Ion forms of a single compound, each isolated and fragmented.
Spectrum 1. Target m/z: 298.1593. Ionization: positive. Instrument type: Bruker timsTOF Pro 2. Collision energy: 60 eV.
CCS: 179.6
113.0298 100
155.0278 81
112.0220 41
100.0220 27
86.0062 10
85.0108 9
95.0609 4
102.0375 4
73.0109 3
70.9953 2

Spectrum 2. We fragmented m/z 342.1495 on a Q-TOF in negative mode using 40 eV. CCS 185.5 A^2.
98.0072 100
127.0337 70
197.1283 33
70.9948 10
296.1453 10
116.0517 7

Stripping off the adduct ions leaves 297.1520 from 298.1593 as [M+H]+; 297.1513 from 342.1495 as [M+HCOO]-.
FORMULA: C14H23N3O2S
FRAGMENTS: from the [M+HCOO]- precursor, 296.1453 C14H22N3O2S-, 197.1283 C10H17N2O2-, 127.0337 C5H7N2S-, 98.0072 C4H4NS-
SMILES: Cc1ncsc1CNC(=O)NC1CC(C)(C)OC1(C)C
NAME: 3-[(4-methyl-1,3-thiazol-5-yl)methyl]-1-(2,2,5,5-tetramethyloxolan-3-yl)urea
